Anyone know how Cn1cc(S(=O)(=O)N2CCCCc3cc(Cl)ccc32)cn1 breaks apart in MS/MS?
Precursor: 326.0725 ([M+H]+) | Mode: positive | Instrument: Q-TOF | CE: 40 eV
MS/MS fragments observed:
81.045 [0.17] (C4H5N2+) | 82.053 [0.86] (C4H6N2+) | 83.061 [0.82] (C4H7N2+) | 130.066 [0.21] (C9H8N+) | 144.082 [0.42] (C10H10N+) | 145.089 [0.63] (C10H11N+) | 147.023 [1.00] | 152.027 [0.37] (C6H6N3S+) | 166.043 [0.24] (C7H8N3S+) | 180.058 [0.52] (C10H11ClN+) | 181.065 [0.47]
